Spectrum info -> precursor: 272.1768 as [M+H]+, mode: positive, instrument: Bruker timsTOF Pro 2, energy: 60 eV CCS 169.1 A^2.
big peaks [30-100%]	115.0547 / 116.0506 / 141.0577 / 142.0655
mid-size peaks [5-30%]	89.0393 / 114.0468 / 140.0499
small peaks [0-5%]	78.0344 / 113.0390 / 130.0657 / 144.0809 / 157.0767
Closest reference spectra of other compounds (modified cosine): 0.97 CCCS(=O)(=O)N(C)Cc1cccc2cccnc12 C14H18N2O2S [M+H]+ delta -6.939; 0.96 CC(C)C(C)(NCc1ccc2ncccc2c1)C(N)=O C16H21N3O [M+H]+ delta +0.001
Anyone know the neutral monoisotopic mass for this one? 271.1685
What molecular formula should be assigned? C16H21N3O
Give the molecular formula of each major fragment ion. 142.0655 C10H8N+, 141.0577 C10H7N+, 140.0499 C10H6N+
Give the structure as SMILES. CC(C)NC(=O)CN(C)Cc1ccc2ncccc2c1
Substance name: 2-{methyl[(quinolin-6-yl)methyl]amino}-N-(propan-2-yl)acetamide
